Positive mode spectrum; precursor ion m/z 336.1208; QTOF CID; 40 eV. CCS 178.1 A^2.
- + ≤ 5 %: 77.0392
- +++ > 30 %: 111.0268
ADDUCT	[M+H]+
FORMULA	C16H21N3OS2
FRAGMENTS	111.0268 C6H7S+
SMILES	C1(NC(C)=O)(c2nc(C)cs2)CCN(Cc2sccc2C)C1
